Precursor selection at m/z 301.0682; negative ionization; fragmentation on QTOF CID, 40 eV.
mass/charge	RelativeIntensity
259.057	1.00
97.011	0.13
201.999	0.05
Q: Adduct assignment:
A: [M-H]-
Q: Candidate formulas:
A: C12H18N2O3S2 (-1.4 ppm), C12H13ClF2N4O (+2.9 ppm), C20H11FO2 (+3.9 ppm), C10H9F3N6O2 (+5.2 ppm), C8H17F2N4O2PS (-7.7 ppm); 61 CHNOPSFCl formulas within 10 ppm
Q: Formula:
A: C12H18N2O3S2
Q: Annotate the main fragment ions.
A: 259.057 C10H15N2O2S2-, 201.999 C7H8NO2S2-, 97.011 C5H5S-
Q: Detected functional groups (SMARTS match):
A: amide, sulfonamide, piperidine, thiophene
Q: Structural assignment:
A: C1CN(C(C)=O)CCC1NS(=O)(=O)c1ccc(C)s1
